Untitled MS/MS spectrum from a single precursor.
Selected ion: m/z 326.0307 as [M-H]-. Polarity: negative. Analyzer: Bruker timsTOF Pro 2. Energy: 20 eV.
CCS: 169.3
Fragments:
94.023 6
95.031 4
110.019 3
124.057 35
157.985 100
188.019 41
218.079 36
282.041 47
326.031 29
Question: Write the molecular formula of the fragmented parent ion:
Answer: C14H10F2NO4S-
Question: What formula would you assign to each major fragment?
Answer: 282.041 C13H10F2NO2S-; 188.019 C7H7FNO2S-; 157.985 C6H3FO2S-; 124.057 C7H7FN-
Question: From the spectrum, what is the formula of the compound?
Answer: C14H11F2NO4S
Question: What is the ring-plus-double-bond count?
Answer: 9
Question: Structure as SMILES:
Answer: CN(c1ccccc1F)S(=O)(=O)c1cc(C(=O)O)ccc1F
